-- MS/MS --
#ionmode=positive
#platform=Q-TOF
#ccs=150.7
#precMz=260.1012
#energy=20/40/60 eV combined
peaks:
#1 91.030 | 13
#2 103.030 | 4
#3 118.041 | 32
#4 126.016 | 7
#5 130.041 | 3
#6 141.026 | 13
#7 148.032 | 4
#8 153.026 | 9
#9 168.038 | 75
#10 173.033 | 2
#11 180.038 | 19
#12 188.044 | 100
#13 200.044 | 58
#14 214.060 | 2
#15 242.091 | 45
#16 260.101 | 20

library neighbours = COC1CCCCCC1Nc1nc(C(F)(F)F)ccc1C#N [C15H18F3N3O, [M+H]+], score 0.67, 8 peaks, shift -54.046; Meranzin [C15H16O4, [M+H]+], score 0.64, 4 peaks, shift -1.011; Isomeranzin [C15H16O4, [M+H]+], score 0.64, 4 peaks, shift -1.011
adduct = [M+H]+
formula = C11H12F3N3O
fragments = 242.091 C11H11F3N3+, 200.044 C8H5F3N3+, 188.044 C7H5F3N3+
groups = alcohol, nitrile, pyridine, trifluoromethyl
smiles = CCC(CO)Nc1nc(C(F)(F)F)ccc1C#N
